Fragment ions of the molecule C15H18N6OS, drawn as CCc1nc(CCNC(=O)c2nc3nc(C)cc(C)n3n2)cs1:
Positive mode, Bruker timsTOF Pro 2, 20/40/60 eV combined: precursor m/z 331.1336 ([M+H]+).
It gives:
331.134 100
313.124 7
193.084 3
192.089 20
183.060 12
175.062 24
149.083 7
140.054 54
125.030 7
107.061 3
85.011 19
